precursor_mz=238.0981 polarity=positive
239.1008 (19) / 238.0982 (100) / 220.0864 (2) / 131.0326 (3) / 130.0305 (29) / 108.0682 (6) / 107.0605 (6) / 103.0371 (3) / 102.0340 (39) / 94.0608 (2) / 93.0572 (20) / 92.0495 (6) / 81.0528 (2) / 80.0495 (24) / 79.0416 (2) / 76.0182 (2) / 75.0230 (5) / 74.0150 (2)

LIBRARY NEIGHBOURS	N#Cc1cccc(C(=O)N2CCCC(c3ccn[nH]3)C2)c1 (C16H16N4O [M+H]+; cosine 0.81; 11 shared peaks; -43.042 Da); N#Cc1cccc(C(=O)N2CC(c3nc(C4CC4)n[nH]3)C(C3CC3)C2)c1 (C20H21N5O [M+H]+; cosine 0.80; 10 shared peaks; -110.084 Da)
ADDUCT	[M+H]+
CANDIDATE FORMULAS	C11H12FN3O2 (-2.2 ppm), C14H11N3O (+2.6 ppm), C8H13F2N3O3 (-7.1 ppm), C7H8FN9 (+9.1 ppm), C9H17FNO3P (-9.2 ppm); 11 CHNOPSFCl formulas within 10 ppm
FORMULA	C14H11N3O
FRAGMENTS	130.0305 C8H4NO+, 102.0340 C7H4N+, 80.0495 C5H6N+
RDBE	11
SMILES	N#Cc1cccc(C(=O)NCc2ccncc2)c1
NAME	3-cyano-N-[(pyridin-4-yl)methyl]benzamide
INSTRUMENT	Bruker timsTOF Pro 2
COLLISION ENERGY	20/40/60 eV combined
CCS	165.0
